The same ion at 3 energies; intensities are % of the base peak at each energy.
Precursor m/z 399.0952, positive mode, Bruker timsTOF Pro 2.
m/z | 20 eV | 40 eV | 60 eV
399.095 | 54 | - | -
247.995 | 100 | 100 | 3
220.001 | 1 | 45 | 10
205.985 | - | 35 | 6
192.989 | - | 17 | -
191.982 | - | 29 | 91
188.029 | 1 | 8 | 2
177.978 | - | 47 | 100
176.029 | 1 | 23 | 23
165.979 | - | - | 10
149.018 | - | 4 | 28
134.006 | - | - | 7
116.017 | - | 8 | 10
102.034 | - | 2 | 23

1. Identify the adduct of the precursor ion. [M+H]+
2. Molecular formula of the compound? C19H18N4O2S2
3. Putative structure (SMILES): Cc1cccc(OCCNC(=O)CSc2nnc3sc4ccccc4n23)c1
